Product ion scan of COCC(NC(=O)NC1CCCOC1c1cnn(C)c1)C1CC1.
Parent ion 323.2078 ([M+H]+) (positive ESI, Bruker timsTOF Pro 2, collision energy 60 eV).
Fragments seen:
67.054:7 68.050:4 80.050:7 81.058:4 82.065:7 83.049:5 83.061:8 94.066:5 95.061:100 106.067:4 107.061:9 108.057:3 109.076:23 119.060:4 121.078:4 122.072:4 123.080:10 136.087:3 137.072:11 165.103:8
CCS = 180.3
